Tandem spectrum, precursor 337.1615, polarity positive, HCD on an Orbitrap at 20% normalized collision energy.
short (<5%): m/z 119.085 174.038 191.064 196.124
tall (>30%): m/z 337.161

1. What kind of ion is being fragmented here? [M+H]+
2. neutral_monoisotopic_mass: 336.1532
3. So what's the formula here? C15H21FN6S
4. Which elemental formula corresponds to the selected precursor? C15H22FN6S+
5. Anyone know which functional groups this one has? piperazine, pyrimidine, aryl fluoride
6. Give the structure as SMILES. Cc1nnc(N2CCN(c3ncnc(C(C)(C)C)c3F)CC2)s1
